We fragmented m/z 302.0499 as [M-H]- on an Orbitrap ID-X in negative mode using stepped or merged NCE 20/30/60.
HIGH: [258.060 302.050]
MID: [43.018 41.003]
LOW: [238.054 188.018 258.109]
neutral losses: CO2 (carbon dioxide) to 258.060
formula: C12H14FNO5S
smiles: Cc1cccc(S(=O)(=O)N2CCOC(C(=O)O)C2)c1F
